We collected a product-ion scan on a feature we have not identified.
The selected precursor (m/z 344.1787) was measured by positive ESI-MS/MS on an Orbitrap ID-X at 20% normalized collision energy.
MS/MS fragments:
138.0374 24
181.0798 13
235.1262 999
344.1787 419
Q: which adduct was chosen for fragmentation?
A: [M+H]+
Q: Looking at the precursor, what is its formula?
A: C19H26N3OS+
Q: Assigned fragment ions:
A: 235.1262 C13H19N2S+
Q: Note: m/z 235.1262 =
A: C13H19N2S+
Q: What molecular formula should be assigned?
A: C19H25N3OS
Q: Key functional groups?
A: tertiary amine; pyridine; piperidine; thiazole
Q: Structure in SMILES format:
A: Cc1cccc(OCC2CCCN(Cc3csc(C4CC4)n3)C2)n1
Q: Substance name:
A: 2-({1-[(2-cyclopropyl-1,3-thiazol-4-yl)methyl]piperidin-3-yl}methoxy)-6-methylpyridine
